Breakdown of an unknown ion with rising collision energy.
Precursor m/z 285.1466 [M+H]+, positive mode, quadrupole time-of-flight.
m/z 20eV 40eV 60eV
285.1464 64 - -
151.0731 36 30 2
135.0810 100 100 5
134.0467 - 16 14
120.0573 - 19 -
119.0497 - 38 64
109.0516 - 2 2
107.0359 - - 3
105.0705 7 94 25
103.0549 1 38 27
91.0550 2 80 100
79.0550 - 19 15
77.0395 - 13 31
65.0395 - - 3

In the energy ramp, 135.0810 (C9H11O+) starts as the base peak and 91.0550 (C7H7+) ends as it.
1. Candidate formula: C14H16N6O
2. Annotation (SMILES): COCc1ccc(CNc2nc(N)nc3nc[nH]c23)cc1
